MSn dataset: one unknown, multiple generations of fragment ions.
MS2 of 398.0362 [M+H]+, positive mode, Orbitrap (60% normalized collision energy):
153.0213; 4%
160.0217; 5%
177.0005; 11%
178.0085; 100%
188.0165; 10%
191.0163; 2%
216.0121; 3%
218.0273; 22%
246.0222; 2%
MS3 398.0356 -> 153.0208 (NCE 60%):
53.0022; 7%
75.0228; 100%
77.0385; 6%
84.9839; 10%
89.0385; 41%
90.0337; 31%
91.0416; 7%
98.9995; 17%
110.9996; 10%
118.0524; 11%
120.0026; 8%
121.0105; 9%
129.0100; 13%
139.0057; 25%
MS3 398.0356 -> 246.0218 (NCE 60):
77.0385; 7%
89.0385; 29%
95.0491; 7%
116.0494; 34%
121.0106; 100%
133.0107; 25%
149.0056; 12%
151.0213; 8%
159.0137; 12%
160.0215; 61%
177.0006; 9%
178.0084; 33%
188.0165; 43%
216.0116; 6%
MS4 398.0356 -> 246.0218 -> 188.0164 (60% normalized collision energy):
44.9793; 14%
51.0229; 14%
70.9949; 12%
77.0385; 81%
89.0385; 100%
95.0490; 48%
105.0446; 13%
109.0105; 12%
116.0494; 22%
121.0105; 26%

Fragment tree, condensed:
C19H13ClN3O3S+ -(C12H7NO3S)-> C7H6ClN2+
1. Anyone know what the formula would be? C19H12ClN3O3S
2. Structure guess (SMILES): Clc1ccccc1-c1noc(Cc2nc(-c3ccc4c(c3)OCO4)cs2)n1
